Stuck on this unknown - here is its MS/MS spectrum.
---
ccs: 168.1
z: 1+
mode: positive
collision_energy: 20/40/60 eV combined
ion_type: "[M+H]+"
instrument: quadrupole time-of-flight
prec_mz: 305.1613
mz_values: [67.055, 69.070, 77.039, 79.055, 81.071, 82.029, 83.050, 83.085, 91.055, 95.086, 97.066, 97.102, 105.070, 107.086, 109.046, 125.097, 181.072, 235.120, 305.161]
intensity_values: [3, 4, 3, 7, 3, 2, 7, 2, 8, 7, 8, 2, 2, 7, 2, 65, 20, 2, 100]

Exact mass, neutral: 304.1535. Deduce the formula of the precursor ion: C15H21N4O3+. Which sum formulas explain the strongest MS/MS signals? 181.072 C7H9N4O2+; 125.097 C8H13O+; 107.086 C8H11+; 97.066 C6H9O+; 95.086 C7H11+; 91.055 C7H7+; 83.050 C5H7O+; 79.055 C6H7+. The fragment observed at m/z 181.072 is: C7H9N4O2+. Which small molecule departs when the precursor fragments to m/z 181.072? C8H12O. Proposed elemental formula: C15H20N4O3. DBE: 8. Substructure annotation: aniline nitrogen, nitrile, pyrimidine. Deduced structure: Cn1c(NC2C3CCOC3C2(C)C)c(C#N)c(=O)n(C)c1=O.
